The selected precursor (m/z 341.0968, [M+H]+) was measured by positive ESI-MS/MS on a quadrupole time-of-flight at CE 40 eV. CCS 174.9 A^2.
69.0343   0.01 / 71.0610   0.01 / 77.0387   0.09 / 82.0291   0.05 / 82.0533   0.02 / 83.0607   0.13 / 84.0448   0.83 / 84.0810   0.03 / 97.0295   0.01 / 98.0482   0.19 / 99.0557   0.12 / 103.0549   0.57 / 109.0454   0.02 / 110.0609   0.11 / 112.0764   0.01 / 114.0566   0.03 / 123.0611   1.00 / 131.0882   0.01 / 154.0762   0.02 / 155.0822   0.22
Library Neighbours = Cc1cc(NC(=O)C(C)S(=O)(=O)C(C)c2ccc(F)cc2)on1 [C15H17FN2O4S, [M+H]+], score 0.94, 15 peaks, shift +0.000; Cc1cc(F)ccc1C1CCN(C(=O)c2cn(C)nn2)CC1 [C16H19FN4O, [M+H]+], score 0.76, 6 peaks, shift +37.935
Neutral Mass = 340.0893
Formula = C15H17FN2O4S
Fragments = 123.0611 C8H8F+; 99.0557 C4H7N2O+; 98.0482 C4H6N2O+; 84.0448 C4H6NO+; 83.0607 C4H7N2+
Diagnostic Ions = 109.0454 = fluorobenzyl, 77.0387 = phenyl
Name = 2-[1-(2-fluorophenyl)ethanesulfonyl]-N-(3-methyl-1,2-oxazol-5-yl)propanamide
Smiles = Cc1cc(NC(=O)C(C)S(=O)(=O)C(C)c2ccccc2F)on1
